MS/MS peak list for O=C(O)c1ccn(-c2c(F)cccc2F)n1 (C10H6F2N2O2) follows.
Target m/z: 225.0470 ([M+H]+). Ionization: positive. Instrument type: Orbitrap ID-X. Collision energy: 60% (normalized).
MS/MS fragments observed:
63.0229,33 | 111.0241,15 | 113.0197,19 | 125.0197,18 | 131.0304,17 | 132.0245,10 | 139.0229,100 | 140.0307,12 | 141.0260,72 | 152.0307,89 | 179.0416,59 | 225.0472,25
